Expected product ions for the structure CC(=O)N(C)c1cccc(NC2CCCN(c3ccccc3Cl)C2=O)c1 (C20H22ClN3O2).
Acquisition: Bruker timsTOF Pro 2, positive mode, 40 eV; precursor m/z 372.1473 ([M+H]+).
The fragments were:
m/z:
217.134 180.058 175.123 175.087 173.108 162.092 160.099 159.092 144.081 138.011 130.065 122.084
height:
999 641 106 25 75 370 32 39 135 63 64 75
annotation:
[C13H17N2O+] [C10H11ClN+] [C11H15N2+] [C10H11N2O+] [C11H13N2+] [C10H12NO+] [C10H12N2+] [C10H11N2+] [C10H10N+] [C7H5ClN+] [C9H8N+] [C7H10N2+]
CCS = 183.6
